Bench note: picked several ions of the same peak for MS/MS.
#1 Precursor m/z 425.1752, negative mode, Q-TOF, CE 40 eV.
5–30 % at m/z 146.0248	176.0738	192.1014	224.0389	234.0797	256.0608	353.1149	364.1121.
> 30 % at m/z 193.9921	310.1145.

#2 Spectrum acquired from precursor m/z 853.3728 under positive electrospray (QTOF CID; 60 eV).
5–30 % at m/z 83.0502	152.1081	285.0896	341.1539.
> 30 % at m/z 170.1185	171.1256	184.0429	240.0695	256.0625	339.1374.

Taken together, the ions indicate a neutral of 426.1825 from 425.1752 as [M-H]-, 426.1828 from 853.3728 as [2M+H]+.
{"formula": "C20H30N2O6S", "fragments": "from the [2M+H]+ precursor, 339.1374 C16H23N2O4S+, 256.0625 C11H14NO4S+, 240.0695 C11H14NO3S+, 184.0429 C8H10NO2S+, 170.1185 C9H16NO2+", "smiles": "CCC(=O)NCc1cc(S(=O)(=O)N2CC(C)(C)OC3(CCOC3)C2)ccc1OC", "name": "N-{[5-({7,7-dimethyl-2,6-dioxa-9-azaspiro[4.5]decan-9-yl}sulfonyl)-2-methoxyphenyl]methyl}propanamide"}
